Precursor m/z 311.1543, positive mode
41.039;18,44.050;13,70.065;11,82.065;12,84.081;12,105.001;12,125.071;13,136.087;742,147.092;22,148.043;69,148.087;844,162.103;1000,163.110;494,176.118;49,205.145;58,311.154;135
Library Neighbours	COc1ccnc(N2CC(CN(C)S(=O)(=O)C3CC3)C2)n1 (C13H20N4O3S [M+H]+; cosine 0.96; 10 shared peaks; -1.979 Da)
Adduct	[M+H]+
Neutral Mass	310.1463
Candidate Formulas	C15H28Cl2O2 (+1.3 ppm), C14H22N4O2S (+2.2 ppm), C11H21ClF2N6 (-4.5 ppm); 16 CHNOPSFCl formulas within 5 ppm
Formula	C14H22N4O2S
Smiles	Cc1cc(C)nc(N2CC(CN(C)S(=O)(=O)C3CC3)C2)n1
Instrument	Orbitrap ID-X
Collision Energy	NCE 45
